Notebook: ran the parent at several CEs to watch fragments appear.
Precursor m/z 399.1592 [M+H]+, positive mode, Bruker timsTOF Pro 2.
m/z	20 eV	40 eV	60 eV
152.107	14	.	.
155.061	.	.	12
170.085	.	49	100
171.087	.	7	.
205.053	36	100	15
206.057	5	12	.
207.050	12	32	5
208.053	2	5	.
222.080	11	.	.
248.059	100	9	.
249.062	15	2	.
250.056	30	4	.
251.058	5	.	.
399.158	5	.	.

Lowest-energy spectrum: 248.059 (C12H11ClN3O+) on top. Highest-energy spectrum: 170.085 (C11H10N2+) on top.
formula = C21H23ClN4O2
smiles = COCc1ccccc1CNC(=O)NC(c1ccc(Cl)cc1)c1nccn1C
name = 1-[(4-chlorophenyl)(1-methyl-1H-imidazol-2-yl)methyl]-3-{[2-(methoxymethyl)phenyl]methyl}urea
